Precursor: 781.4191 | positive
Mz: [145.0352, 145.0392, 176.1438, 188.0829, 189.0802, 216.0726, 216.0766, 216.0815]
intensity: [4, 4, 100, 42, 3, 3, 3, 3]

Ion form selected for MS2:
[2M+H]+
What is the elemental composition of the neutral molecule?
C23H26N4O2
Top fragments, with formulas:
188.0829 C10H10N3O+; 176.1438 C12H18N+; 145.0392 C8H5N2O+
SMILES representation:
CC(NC(=O)c1[nH]nc2ccccc12)C(=O)N1CC(c2ccccc2)C(C)(C)C1
Which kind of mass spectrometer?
Bruker timsTOF Pro 2
Energy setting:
60 eV
Collision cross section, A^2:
286.9
